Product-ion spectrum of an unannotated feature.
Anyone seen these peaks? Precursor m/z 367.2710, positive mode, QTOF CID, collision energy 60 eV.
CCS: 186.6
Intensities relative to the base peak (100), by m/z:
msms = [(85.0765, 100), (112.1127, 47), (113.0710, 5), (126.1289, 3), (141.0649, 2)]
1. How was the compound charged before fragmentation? [M+H]+
2. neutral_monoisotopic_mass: 366.2631
3. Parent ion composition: C19H35N4O3+
4. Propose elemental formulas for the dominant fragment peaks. 113.0710 C5H9N2O+, 112.1127 C7H14N+, 85.0765 C4H9N2+
5. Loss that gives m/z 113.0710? C14H26N2O2
6. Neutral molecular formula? C19H34N4O3
7. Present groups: amide; lactam; secondary amine; tertiary amine; piperidine; piperazine; morpholine
8. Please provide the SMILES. CC1CN(CCC2CCN(C(=O)CN3CCNCC3=O)CC2)CC(C)O1
